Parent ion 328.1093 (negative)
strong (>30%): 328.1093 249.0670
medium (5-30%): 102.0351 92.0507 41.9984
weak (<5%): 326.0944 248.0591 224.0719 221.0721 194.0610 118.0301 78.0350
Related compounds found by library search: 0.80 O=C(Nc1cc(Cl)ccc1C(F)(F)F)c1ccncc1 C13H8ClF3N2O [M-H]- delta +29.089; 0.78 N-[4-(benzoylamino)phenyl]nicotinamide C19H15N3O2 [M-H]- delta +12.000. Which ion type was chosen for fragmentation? [M-H]-. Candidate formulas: C11H17FN7O2P (+0.1 ppm), C20H15N3O2 (+0.5 ppm), C11H21ClFN3O5 (+3.6 ppm); 28 CHNOPSFCl formulas within 5 ppm. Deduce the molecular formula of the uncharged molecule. C20H15N3O2. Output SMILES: O=C(Nc1ccc(N2Cc3ccccc3C2=O)cc1)c1cccnc1. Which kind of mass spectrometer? Orbitrap ID-X. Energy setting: NCE 45%.
